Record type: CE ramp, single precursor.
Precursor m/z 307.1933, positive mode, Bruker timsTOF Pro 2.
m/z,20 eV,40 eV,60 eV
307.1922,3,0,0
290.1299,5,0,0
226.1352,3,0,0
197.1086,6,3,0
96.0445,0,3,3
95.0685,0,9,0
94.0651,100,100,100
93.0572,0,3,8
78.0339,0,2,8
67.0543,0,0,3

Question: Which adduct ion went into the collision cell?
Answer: [M+H]+
Question: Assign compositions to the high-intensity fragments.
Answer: 94.0651 C6H8N+
Question: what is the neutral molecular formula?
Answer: C16H23FN4O
Question: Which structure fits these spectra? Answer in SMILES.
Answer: Cc1cc(CN2CC(F)CC2CNCc2ccn(C)c2)on1
